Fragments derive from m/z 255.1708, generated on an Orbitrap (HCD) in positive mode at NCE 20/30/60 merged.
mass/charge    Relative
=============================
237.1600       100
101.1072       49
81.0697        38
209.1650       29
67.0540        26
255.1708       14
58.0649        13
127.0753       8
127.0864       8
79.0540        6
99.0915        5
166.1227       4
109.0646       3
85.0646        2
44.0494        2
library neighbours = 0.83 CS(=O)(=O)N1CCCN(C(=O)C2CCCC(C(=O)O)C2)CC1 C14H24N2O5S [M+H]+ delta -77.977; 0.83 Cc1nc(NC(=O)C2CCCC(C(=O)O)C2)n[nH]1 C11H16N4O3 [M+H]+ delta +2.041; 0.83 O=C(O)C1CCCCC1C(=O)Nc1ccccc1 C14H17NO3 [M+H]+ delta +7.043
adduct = [M+H]+
neutral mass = 254.1630
candidate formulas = C13H22N2O3 (+1.9 ppm), C10H23FN2O4 (-2.6 ppm), C11H24F2N2S (+2.7 ppm)
formula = C13H22N2O3
fragments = 237.1600 C13H21N2O2+; 209.1650 C12H21N2O+; 127.0864 C6H11N2O+; 127.0753 C7H11O2+; 101.1072 C5H13N2+; 81.0697 C6H9+; 67.0540 C5H7+; 58.0649 C3H8N+
groups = carboxylic acid; amide; tertiary amine; piperazine
smiles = CN1CCN(C(=O)CC2(C(=O)O)CCCC2)CC1
